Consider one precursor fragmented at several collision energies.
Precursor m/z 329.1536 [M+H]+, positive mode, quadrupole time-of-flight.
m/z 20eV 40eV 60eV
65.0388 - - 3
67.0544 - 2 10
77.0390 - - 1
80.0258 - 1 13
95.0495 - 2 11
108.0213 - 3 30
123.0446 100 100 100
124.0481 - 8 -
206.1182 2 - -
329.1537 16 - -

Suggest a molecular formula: C15H24N2O4S
Give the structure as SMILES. c1(CC)occc1C(=O)N1CCC(NS(=O)(=O)CCC)CC1
